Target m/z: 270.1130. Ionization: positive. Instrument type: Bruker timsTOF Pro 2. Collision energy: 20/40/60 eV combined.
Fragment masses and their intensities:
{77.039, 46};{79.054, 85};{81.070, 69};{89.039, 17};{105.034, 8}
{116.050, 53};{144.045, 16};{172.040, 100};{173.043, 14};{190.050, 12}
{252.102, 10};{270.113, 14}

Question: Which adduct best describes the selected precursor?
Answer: [M+H]+
Question: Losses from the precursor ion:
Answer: H2O (water) to 252.102
Question: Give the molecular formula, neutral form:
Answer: C16H15NO3
Question: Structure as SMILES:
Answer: O=C(OC1(C2CC2)CC1)c1coc(-c2ccccc2)n1
